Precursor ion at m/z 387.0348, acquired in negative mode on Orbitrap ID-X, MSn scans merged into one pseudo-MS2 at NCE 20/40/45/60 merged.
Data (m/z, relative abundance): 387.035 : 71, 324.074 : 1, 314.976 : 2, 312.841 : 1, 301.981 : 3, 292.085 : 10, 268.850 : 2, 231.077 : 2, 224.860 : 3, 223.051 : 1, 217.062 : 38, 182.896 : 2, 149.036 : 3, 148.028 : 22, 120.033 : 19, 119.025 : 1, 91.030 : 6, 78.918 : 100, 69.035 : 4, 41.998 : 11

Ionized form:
[M-H]-
Can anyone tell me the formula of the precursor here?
C18H16BrN2O3-
Which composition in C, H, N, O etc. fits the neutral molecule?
C18H17BrN2O3
Unsaturation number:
11
Deduced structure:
c1(N2CCCC2=O)ccc(NC(=O)c2cccc(Br)c2)cc1OC
